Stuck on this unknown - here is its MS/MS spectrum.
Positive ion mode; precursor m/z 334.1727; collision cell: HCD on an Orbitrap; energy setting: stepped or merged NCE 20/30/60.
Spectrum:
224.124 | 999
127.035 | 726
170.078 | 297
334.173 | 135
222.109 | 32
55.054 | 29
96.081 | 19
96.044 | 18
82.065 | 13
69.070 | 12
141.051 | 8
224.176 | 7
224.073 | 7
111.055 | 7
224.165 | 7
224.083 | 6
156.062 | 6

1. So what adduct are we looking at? [M+H]+
2. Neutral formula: C18H21F2N3O
3. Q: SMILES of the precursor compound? C1C(COc2ncc(C)cn2)CCCN1Cc1cc(F)cc(F)c1
